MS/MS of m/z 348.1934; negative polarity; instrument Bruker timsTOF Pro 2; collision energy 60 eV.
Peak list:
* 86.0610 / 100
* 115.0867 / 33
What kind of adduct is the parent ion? [M+HCOO]-. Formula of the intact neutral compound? C17H25N3O2. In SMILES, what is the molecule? CC(C)(CNC(=O)NC1CCCCc2ccccc21)C(N)=O. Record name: 2,2-dimethyl-3-[({6,7,8,9-tetrahydro-5H-benzo[7]annulen-5-yl}carbamoyl)amino]propanamide.
